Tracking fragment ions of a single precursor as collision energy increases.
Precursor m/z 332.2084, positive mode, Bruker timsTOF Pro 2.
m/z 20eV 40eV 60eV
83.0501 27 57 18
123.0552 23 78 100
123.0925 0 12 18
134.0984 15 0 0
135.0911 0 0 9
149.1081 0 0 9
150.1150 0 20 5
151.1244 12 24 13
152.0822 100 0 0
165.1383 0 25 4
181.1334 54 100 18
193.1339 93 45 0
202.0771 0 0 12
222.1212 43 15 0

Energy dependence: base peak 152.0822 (C7H10N3O+) at low CE -> 123.0552 (C6H7N2O+) at high CE.
Adduct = [M+H]+
Fragments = 193.1339 C11H17N2O+; 181.1334 C10H17N2O+; 165.1383 C10H17N2+; 152.0822 C7H10N3O+; 151.1244 C9H15N2+; 150.1150 C9H14N2+; 134.0984 C9H12N+; 123.0925 C7H11N2+
Formula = C17H25N5O2
Name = 3-ethyl-N-{[(2S,3R)-2-(1,3,5-trimethyl-1H-pyrazol-4-yl)oxolan-3-yl]methyl}-1H-pyrazole-5-carboxamide
Smiles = CCc1cc(C(=O)NCC2CCOC2c2c(C)nn(C)c2C)[nH]n1
